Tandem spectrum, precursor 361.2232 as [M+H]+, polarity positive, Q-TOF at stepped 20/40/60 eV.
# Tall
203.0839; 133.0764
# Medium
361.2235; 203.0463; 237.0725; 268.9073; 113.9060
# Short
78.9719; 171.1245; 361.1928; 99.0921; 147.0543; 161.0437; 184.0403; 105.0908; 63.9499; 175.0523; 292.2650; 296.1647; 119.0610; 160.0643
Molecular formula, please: C19H28N4O3
Functional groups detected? amide, lactam, alcohol, tertiary amine, aniline nitrogen, benzene ring, piperazine
Compound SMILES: C1CN(CC(O)CC)CCN1C(=O)c1ccc2c(c1)NC(=O)CCN2C
